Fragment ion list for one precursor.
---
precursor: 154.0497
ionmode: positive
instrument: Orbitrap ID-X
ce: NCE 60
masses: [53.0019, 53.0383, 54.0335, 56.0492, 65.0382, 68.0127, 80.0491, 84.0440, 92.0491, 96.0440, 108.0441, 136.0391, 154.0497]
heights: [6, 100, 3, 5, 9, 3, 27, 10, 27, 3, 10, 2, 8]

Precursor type [M+H]+; M(neutral) = 154.0497 - 1.0073 = 153.0424 Da.
Candidate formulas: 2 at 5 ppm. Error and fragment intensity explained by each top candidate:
C5H9F2NS +0.3 ppm, 53%
C7H7NO3 -1.1 ppm, 100%
Peak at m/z 92.0491: consistent with C6H6N+ from C7H7NO3, impossible for C5H9F2NS.
Fragment-based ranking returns C7H7NO3; error = -1.1 ppm, RDBE = 5.
Can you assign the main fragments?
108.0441 C6H6NO+, loss of formic acid (or H2O + CO) (CH2O2)
92.0491 C6H6N+, loss of CH2O3
80.0491 C5H6N+, loss of C2H2O3
Annotated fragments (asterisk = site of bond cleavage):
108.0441 *c1c[nH]cc(C)c1=O
Pretty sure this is 4-hydroxy-5-methylpyridine-3-carboxylic acid, C7H7NO3, SMILES Cc1c[nH]cc(C(=O)O)c1=O.
